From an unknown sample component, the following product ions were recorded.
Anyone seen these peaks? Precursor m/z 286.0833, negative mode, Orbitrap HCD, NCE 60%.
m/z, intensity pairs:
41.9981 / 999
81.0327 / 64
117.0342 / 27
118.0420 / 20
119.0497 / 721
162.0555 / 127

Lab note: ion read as [M-H]-, so M = 286.0833 + 1.0073 = 287.0906 Da.
16 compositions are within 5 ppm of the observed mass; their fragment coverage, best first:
C14H13N3O4 -0.1 ppm, 100%
C9H14ClN7O2 +2.9 ppm, 100%
C7H19ClN5O3P -2.9 ppm, 100%
C8H14N7O3P +3.5 ppm, 100%
C11H14FN3O5 -4.1 ppm, 100%
Result: C14H13N3O4 (-0.1 ppm, RDBE 10). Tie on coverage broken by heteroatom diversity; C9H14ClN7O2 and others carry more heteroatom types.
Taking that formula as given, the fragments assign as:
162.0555 C9H8NO2-, loss of C5H4N2O2
119.0497 C8H7O-, loss of C6H5N3O3
81.0327 C3H3N3-, loss of C11H9O4
41.9981 CNO-, loss of C13H12N2O3; cyanate
Bond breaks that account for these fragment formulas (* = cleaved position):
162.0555 *NC(=O)c1ccc2c(c1)CCO2
119.0497 *c1ccc2c(c1)CCO2
81.0327 *Nc1ccn(*)n1
Pretty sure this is O=C(O)Cn1ccc(NC(=O)c2ccc3c(c2)CCO3)n1 - formula checks out as C14H13N3O4.
